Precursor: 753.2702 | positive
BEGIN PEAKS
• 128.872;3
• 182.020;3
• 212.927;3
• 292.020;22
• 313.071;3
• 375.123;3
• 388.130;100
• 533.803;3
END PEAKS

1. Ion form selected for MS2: [2M+Na]+
2. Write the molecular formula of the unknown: C17H23N3O4S
3. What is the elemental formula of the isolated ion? C34H46N6NaO8S2+
4. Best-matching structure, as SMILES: NC(=O)C1(NC(=O)C2CCCN(S(=O)(=O)Cc3ccccc3)C2)CC1
5. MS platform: Bruker timsTOF Pro 2
6. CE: 60 eV
7. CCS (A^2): 259.9
